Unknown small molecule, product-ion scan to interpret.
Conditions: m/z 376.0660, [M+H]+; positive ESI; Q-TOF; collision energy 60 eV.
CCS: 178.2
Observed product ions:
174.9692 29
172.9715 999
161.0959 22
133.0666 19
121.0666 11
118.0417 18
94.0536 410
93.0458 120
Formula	C17H18BrN3O2
Smiles	COc1cccc(C2(NC(=O)Nc3ccncc3Br)CCC2)c1
Name	1-(3-bromopyridin-4-yl)-3-[1-(3-methoxyphenyl)cyclobutyl]urea
